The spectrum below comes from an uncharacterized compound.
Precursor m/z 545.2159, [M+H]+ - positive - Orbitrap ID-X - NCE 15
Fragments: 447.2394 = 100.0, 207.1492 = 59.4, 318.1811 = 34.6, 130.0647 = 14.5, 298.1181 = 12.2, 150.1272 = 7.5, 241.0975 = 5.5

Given [M+H]+, one obtains M = 545.2159 - 1.0073 = 544.2086 Da.
Formula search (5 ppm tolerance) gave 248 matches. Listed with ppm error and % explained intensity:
C26H33N4O7P -0.1 ppm, 100%
C23H37ClF4N4S2 +0.4 ppm, 100%
C27H33ClN4O6 -0.4 ppm, 100%
C16H31F2N10O7P +0.6 ppm, 100%
Although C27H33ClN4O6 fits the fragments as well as C26H33N4O7P does, the formula is C26H33N4O7P (-0.1 ppm, RDBE 13).
Subformula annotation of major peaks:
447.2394 C26H31N4O3+, loss of phosphoric acid (H3O4P)
318.1811 C17H24N3O3+, loss of C9H10NO4P
298.1181 C16H16N3O3+, loss of C10H18NO4P
241.0975 C14H13N2O2+, loss of C12H21N2O5P
207.1492 C12H19N2O+, loss of C14H15N2O6P
150.1272 C10H16N+, loss of C16H18N3O7P
130.0647 C9H8N+, loss of C17H26N3O7P; indolylmethyl (quinolinium)
The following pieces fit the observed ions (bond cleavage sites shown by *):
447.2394 *CC(NC(=O)CCc1c[nH]c2ccccc12)C(=O)NCC(=O)NCCCCc1ccccc1
298.1181 *CC(NC(=O)CCc1c[nH]c2ccccc12)C(=O)NCC(*)=O
241.0975 *CC(NC(=O)CCc1c[nH]c2ccccc12)C(*)=O
207.1492 *NCC(=O)NCCCCc1ccccc1
We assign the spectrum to BRCA1-IN-2, formula C26H33N4O7P, SMILES c1cccc2c(CCC(=O)NC(COP(=O)(O)O)C(=O)NCC(=O)NCCCCc3ccccc3)c[nH]c12.
